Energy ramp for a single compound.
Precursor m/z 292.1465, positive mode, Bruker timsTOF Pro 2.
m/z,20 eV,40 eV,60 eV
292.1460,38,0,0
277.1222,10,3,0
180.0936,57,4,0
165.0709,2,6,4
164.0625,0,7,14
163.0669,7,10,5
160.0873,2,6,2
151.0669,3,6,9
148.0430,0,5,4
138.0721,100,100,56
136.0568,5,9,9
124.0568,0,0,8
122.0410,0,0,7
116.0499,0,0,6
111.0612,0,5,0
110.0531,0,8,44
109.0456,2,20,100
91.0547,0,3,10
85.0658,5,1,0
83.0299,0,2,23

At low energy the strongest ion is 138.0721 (C8H9FN+), but at high energy 109.0456 (C7H6F+) outgrows it.
1. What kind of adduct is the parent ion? [M+H]+
2. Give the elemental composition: C15H18FN3O2
3. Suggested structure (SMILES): Cc1cc(F)cc(NCc2noc(C3CCOCC3)n2)c1
